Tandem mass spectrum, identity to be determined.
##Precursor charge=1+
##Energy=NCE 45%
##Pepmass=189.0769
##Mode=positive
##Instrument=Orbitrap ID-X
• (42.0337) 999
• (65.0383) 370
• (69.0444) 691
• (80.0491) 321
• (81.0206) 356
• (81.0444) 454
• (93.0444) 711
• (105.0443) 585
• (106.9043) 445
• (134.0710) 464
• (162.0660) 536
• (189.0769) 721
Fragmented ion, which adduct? [M+H-H2O]+
Determine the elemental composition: C9H10N4O2
Suggested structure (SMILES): Cc1nn(C)c(-n2cccn2)c1C(=O)O
